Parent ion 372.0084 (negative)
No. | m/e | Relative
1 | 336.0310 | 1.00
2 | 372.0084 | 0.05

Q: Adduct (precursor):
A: [M+Cl]-
Q: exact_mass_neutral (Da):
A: 337.0385
Q: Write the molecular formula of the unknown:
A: C15H13Cl2N3O2
Q: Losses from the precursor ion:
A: ClH (hydrogen chloride) to 336.0310
Q: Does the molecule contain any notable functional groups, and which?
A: amide, benzene ring, pyridine, aryl chloride
Q: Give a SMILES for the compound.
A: O=C(NCCNC(=O)c1ccc(Cl)c(Cl)c1)c1ccncc1
Q: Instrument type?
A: Orbitrap ID-X
Q: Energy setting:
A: NCE 20
